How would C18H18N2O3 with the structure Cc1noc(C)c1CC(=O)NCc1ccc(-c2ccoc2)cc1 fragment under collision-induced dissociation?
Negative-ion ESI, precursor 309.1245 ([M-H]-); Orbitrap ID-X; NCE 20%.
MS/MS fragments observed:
- S over 30%: 309.1232 [C18H17N2O3-] / 69.0339 [C4H5O-]
- M 5 to 30%: 170.0602 [C11H8NO-] / 110.0605 [C6H8NO-] / 198.0548 [C12H8NO2-]
